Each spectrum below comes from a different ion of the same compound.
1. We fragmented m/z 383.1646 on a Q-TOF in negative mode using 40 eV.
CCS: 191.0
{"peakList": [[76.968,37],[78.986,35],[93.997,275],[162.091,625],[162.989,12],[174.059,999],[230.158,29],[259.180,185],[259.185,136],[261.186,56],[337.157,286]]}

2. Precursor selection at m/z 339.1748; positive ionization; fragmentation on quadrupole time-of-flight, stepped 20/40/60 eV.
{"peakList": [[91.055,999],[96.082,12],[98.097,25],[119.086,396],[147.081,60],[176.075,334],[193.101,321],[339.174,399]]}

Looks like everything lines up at 338.1664 from 383.1646 as [M+HCOO]-, 338.1675 from 339.1748 as [M+H]+ neutral.
Q: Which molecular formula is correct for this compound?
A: C17H26N2O3S
Q: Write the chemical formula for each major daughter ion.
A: from the [M+HCOO]- precursor, 337.157 C17H25N2O3S-, 259.180 C16H23N2O-, 174.059 C7H12NO2S-, 162.091 C10H12NO-, 93.997 CH4NO2S-
Q: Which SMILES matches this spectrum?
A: CC(Cc1ccccc1)C(=O)NCC1CCN(S(C)(=O)=O)CC1
